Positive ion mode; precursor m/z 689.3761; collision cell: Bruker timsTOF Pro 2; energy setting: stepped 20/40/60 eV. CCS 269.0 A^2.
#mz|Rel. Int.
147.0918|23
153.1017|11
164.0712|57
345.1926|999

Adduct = [2M+H]+
Formula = C18H24N4O3
Fragments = 345.1926 C18H25N4O3+, 164.0712 C9H10NO2+
Groups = amide, alcohol, pyridine, pyrrolidine, pyrazole
Name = 4-[(3S,4R)-3-(hydroxymethyl)-4-(1-methyl-1H-pyrazol-4-yl)pyrrolidine-1-carbonyl]-6-(propan-2-yl)pyridin-2-ol
Smiles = CC(C)c1cc(C(=O)N2CC(CO)C(c3cnn(C)c3)C2)cc(O)n1
